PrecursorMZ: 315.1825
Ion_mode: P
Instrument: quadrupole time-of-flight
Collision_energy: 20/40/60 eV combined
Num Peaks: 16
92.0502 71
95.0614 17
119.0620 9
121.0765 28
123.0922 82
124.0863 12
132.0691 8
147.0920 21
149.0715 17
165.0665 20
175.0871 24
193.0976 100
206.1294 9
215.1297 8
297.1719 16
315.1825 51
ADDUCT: [M+H]+
FORMULA: C17H22N4O2
NAME: (2R,3R)-N-methyl-2-(1-methyl-1H-pyrazol-5-yl)-N-(3-methylpyridin-2-yl)oxane-3-carboxamide
SMILES: CN(C(=O)C1CCCOC1c1ccnn1C)c1ncccc1C
